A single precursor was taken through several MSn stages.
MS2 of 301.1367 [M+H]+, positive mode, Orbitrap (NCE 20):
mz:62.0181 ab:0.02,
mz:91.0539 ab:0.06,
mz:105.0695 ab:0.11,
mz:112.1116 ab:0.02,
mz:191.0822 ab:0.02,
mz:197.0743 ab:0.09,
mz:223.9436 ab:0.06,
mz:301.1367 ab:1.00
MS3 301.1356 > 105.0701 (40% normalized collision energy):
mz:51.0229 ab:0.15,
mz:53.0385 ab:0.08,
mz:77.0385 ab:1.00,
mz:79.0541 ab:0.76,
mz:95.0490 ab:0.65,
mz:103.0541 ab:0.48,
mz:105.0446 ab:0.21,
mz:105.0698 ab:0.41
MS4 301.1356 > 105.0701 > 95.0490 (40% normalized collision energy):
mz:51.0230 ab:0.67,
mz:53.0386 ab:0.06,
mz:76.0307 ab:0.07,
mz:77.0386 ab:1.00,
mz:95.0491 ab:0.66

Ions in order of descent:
C17H21N2OS+ -(C9H12N2OS)-> C8H9+
1. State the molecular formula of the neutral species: C17H20N2OS
2. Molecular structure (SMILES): c1(CCn2c3c(c(SCC)nc2=O)CCC3)ccccc1
